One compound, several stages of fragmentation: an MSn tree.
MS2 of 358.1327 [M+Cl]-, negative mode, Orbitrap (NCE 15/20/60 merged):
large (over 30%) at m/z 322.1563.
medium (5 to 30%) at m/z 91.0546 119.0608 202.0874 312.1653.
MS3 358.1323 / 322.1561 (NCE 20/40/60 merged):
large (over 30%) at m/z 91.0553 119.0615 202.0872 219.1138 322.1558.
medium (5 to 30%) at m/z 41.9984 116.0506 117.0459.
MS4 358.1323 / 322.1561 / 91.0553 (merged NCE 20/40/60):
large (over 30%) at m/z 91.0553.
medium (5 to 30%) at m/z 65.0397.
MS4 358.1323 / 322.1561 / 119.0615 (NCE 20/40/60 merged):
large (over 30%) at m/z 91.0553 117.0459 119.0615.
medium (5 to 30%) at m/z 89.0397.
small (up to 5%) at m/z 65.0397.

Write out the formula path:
C19H21ClN3O2-, minus ClH gives C19H20N3O2-, minus C12H13NO2 gives C7H7N2-
Question: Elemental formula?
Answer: C19H21N3O2
Question: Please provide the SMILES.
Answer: CC(C)C(NC(=O)c1ccccc1)C(=O)NN=Cc1ccccc1
